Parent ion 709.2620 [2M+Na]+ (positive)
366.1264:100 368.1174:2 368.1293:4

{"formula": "C15H22FN3O3S", "instrument": "Bruker timsTOF Pro 2", "collision_energy": "40 eV", "ccs": "242.8"}
